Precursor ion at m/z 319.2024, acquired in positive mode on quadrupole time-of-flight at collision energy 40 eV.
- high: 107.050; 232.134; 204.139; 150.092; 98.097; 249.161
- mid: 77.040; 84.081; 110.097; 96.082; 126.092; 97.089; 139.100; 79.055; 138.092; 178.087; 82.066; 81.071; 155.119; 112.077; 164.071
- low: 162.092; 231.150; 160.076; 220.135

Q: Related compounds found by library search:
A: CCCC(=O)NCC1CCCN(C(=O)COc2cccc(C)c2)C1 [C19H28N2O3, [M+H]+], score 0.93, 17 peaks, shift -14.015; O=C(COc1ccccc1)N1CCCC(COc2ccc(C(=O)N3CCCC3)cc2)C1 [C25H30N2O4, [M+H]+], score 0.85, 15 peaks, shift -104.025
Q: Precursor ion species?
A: [M+H]+
Q: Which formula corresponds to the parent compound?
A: C18H26N2O3
Q: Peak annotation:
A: 249.161 C14H21N2O2+, 232.134 C14H18NO2+, 204.139 C13H18NO+, 150.092 C9H12NO+, 107.050 C7H7O+, 98.097 C6H12N+, 84.081 C5H10N+, 77.040 C6H5+
Q: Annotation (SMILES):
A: CCCC(=O)NCC1CCCN(C(=O)COc2ccccc2)C1
Q: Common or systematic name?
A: N-{[1-(2-phenoxyacetyl)piperidin-3-yl]methyl}butanamide
